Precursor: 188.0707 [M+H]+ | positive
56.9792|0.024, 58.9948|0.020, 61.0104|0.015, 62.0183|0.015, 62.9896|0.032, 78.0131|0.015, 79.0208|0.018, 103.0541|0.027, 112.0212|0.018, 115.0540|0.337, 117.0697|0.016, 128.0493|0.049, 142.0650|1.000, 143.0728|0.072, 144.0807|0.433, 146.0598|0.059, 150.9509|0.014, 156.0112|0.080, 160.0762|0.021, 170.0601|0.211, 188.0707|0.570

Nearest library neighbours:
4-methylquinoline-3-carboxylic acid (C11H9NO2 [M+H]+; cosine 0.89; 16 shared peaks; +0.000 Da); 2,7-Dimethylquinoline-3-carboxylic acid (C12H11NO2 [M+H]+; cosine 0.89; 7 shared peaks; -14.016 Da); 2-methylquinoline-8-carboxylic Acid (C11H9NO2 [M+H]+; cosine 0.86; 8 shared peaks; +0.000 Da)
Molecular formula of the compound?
C11H9NO2
SMILES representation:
Cc1nc2ccccc2cc1C(=O)O
Which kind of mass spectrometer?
Orbitrap ID-X
Energy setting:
45% (normalized)
